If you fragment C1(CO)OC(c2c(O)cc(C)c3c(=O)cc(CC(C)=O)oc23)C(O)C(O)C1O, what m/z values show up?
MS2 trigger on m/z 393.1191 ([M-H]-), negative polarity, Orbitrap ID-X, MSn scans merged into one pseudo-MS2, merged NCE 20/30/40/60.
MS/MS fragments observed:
273.0757:999[C15H13O5-] 393.1169:728[C19H21O9-] 245.0810:549[C14H13O4-] 202.0631:358[C12H10O3-] 203.0709:248[C12H11O3-] 201.0553:181[C12H9O3-] 173.0606:175[C11H9O2-] 231.0656:160[C13H11O4-] 161.0606:79[C10H9O2-] 303.0861:64[C16H15O6-] 285.0758:44[C16H13O5-] 119.0502:39
